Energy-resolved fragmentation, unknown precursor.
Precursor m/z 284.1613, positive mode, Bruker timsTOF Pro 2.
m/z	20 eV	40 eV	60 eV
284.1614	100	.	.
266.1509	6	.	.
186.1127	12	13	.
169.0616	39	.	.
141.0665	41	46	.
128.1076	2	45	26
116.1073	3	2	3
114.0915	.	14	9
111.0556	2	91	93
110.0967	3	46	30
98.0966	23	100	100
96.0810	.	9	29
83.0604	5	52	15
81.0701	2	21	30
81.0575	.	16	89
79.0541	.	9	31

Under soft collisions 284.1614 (C13H22N3O4+) leads; under hard collisions 98.0966 (C6H12N+) leads.
1. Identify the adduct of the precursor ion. [M+H]+
2. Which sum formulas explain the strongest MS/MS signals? 186.1127 C9H16NO3+, 169.0616 C7H9N2O3+, 141.0665 C6H9N2O2+, 128.1076 C7H14NO+, 114.0915 C6H12NO+, 111.0556 C5H7N2O+, 110.0967 C7H12N+, 98.0966 C6H12N+
3. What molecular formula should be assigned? C13H21N3O4
4. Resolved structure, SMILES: CCc1noc(COCC(=O)N2CC(O)CCC2C)n1
